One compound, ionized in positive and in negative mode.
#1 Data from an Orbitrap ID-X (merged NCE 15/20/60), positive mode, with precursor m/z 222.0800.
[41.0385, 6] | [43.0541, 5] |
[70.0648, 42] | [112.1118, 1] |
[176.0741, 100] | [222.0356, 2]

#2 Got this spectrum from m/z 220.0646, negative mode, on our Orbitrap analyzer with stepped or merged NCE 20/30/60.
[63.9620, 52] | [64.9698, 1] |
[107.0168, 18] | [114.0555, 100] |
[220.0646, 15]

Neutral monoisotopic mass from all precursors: 221.0727 from 222.0800 as [M+H]+, 221.0719 from 220.0646 as [M-H]-.
formula	C8H15NO4S
fragments	from the [M-H]- precursor, 114.0555 C5H8NO2-; 107.0168 C3H7O2S-; 63.9620 O2S-
smiles	CCCS(=O)(=O)N1CCCC1C(=O)O
